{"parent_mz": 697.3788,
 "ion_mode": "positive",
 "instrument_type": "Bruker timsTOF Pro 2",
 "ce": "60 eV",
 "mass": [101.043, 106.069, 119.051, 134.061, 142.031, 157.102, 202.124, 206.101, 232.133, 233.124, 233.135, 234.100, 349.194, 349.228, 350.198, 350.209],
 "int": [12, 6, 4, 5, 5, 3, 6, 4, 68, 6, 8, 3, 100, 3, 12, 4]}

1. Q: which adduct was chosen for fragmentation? [2M+H]+
2. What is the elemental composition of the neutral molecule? C19H28N2O2S
3. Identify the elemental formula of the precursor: C38H57N4O4S2+
4. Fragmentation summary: 349.194 C19H29N2O2S+; 232.133 C14H18NO2+; 101.043 C5H9S+
5. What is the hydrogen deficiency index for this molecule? 7
6. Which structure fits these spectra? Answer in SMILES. O=C(NCC1CCCS1)c1ccc(CN2CCC(CO)CC2)cc1
7. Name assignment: 4-{[4-(hydroxymethyl)piperidin-1-yl]methyl}-N-[(thiolan-2-yl)methyl]benzamide
